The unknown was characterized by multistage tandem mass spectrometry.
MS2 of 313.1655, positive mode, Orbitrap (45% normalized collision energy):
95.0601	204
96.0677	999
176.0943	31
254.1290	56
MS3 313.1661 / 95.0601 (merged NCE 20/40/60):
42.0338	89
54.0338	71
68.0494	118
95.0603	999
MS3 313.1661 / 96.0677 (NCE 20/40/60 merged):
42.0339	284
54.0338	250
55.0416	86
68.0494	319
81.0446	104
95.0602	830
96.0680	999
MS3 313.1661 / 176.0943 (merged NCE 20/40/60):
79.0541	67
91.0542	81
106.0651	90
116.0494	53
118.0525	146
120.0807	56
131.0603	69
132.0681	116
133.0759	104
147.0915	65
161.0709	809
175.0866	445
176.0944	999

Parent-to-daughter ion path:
C17H21N4O2+, minus C12H14N2O2 gives C5H7N2+
C17H21N4O2+, minus C12H13N2O2 gives C5H8N2+
C17H21N4O2+, minus C7H9N2O gives C10H12N2O+
1. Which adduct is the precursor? [M+H]+
2. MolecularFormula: C17H20N4O2
3. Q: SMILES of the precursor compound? n1(C)cncc1COc1c(NC(C)=O)c2cccc(C)c2n1C
